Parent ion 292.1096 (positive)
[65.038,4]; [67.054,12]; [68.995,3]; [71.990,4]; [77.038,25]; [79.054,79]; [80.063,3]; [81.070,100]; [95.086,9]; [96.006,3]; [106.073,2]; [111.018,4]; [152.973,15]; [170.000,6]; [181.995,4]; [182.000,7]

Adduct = [M+H-H2O]+
Candidate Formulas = C9H19F4N3O2S (-1.7 ppm), C12H18F3N3OS (+2.0 ppm), C8H20N7O2PS (-2.6 ppm); 39 CHNOPSFCl formulas within 10 ppm
Formula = C12H18F3N3OS
Fragments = 152.973 C3F3N2S+; 95.086 C7H11+; 81.070 C6H9+; 79.054 C6H7+; 67.054 C5H7+
Groups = alcohol, trifluoromethyl
Smiles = OC1CCCCC1CCCNc1nnc(C(F)(F)F)s1
Instrument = Bruker timsTOF Pro 2
Collision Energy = 60 eV
Ccs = 158.6
